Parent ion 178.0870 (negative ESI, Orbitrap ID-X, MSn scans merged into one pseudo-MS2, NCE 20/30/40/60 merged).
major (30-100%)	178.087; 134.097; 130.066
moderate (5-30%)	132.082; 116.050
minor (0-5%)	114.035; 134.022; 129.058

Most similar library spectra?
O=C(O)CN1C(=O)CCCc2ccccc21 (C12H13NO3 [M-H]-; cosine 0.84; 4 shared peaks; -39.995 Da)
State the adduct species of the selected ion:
[M-H]-
Uncharged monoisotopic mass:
179.0946
Candidate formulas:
C10H13NO2 (-2.0 ppm), C5H14ClN5 (+2.8 ppm)
Molecular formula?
C10H13NO2
2D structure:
Cc1cccc(C)c1NCC(=O)O
